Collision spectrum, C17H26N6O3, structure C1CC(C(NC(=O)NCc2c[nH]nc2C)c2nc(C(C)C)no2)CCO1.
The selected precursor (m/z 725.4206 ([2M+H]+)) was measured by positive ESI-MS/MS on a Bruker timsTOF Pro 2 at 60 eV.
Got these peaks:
```text
269.1633 : 6
252.1342 : 22 = C12H18N3O3+
182.0955 : 6
114.0922 : 29 = C6H12NO+
95.0611 : 100 = C5H7N2+
```
Collision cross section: 267.7
